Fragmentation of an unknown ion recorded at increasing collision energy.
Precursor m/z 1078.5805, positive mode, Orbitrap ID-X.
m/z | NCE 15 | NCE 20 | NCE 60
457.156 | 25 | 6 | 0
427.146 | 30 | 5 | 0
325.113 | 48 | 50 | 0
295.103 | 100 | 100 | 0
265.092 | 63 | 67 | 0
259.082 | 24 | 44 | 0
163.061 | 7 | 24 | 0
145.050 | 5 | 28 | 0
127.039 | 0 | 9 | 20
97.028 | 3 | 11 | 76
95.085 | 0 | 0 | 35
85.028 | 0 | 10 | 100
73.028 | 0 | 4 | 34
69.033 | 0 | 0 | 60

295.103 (C11H19O9+) is most intense at low collision energy but is overtaken by 85.028 (C4H5O2+) at high collision energy.
Question: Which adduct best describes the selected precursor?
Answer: [M+NH4]+
Question: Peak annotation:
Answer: 325.113 C12H21O10+; 295.103 C11H19O9+; 265.092 C10H17O8+; 259.082 C11H15O7+; 163.061 C6H11O5+; 145.050 C6H9O4+; 127.039 C6H7O3+; 97.028 C5H5O2+
Question: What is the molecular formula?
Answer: C52H84O22
Question: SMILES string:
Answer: CC1(C)CCC2(C(=O)O)C(O)CC3(C)C(=CCC4C5(C)CCC(OC6OC(COC7OCC(O)C(O)C7OC7OCC(O)C(O)C7O)C(O)C(O)C6OC6OC(CO)C(O)C(O)C6O)C(C)(C)C5CCC43C)C2C1
Question: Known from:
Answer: Pithecellobium dulce, Albizia inundata
